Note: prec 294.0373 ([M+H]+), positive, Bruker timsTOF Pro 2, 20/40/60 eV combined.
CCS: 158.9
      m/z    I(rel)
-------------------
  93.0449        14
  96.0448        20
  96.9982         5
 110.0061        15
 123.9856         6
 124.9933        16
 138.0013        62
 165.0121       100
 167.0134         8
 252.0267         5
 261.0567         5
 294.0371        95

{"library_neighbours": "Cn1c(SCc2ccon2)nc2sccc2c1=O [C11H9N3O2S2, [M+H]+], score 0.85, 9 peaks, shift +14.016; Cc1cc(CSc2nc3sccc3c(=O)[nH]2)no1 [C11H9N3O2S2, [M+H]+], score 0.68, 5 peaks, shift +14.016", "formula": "C12H11N3O2S2", "fragments": "252.0267 C10H10N3OS2+, 165.0121 C7H5N2OS+, 110.0061 C5H4NS+, 96.9982 C4H3NS+, 96.0448 C5H6NO+", "smiles": "Cc1cc(CSc2nc3sccc3c(=O)n2C)no1"}
